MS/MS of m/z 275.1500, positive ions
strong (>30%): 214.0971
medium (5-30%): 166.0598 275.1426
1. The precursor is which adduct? [M+H]+
2. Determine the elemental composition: C14H18N4O2
3. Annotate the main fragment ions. 214.0971 C12H12N3O+
4. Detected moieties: amide; aniline nitrogen; benzene ring; imidazole
5. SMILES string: c1(C(=O)N(C)OC)ccc(NCc2nccn2C)cc1
6. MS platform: Bruker timsTOF Pro 2
7. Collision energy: 20 eV
8. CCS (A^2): 233.5
